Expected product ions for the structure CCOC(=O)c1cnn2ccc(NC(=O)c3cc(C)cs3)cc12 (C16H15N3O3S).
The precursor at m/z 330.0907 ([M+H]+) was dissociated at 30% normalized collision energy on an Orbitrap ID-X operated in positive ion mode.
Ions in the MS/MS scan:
Small (<5%): [179.045 161.034 [C8H5N2O2+] 160.051 [C8H6N3O+]]
Medium (5-30%): [259.054]
Large (>30%): [330.091 [C16H16N3O3S+] 302.060 [C14H12N3O3S+] 284.049 [C14H10N3O2S+] 125.005 [C6H5OS+]]
